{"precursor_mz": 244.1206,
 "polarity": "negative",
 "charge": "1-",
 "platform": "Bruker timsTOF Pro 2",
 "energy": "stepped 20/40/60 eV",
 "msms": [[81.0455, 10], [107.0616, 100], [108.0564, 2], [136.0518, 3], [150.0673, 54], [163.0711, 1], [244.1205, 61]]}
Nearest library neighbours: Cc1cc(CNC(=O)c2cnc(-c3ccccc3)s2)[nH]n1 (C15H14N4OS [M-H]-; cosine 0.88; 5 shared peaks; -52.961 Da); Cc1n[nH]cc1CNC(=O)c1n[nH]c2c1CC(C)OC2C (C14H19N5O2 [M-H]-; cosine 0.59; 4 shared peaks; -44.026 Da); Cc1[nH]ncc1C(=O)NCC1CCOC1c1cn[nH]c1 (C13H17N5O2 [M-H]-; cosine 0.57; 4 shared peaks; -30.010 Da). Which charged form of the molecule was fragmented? [M-H]-. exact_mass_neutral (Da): 245.1277. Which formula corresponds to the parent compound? C12H15N5O. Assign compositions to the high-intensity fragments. 150.0673 C7H8N3O-; 107.0616 C6H7N2-; 81.0455 C4H5N2-. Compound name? 2,4-dimethyl-N-[(3-methyl-1H-pyrazol-4-yl)methyl]pyrimidine-5-carboxamide. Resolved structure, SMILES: n1cc(C(=O)NCc2c[nH]nc2C)c(C)nc1C.
